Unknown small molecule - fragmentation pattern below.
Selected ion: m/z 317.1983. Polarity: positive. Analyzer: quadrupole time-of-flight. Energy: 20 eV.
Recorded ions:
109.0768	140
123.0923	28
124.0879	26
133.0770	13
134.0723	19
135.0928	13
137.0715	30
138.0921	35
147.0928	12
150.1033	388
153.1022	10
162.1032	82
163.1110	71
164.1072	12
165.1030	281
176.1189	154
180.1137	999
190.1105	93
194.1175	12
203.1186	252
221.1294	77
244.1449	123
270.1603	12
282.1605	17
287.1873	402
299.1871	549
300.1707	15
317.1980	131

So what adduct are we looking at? [M+H]+
From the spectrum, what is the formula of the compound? C17H24N4O2
Identity: (2R,3S)-2-(1,5-dimethyl-1H-pyrazol-4-yl)-N-[(4,5,6,7-tetrahydro-1,2-benzoxazol-3-yl)methyl]oxolan-3-amine
Output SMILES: Cc1c(C2OCCC2NCc2noc3c2CCCC3)cnn1C
